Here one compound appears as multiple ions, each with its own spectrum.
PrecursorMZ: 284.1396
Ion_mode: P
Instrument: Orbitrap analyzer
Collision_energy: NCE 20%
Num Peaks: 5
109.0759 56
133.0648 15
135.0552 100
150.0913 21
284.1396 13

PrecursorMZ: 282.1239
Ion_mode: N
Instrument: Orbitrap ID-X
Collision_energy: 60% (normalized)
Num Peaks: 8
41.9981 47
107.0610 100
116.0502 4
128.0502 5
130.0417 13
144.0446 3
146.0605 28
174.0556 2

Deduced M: 283.1323 from 284.1396 as [M+H]+; 283.1312 from 282.1239 as [M-H]-.
Based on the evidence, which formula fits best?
C16H17N3O2
Top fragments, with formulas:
from the [M+H]+ precursor, 150.0913 C9H12NO+; 135.0552 C7H7N2O+; 133.0648 C9H9O+; 109.0759 C6H9N2+
Which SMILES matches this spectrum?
Cc1cnccc1NC(=O)NC1c2ccccc2CC1O
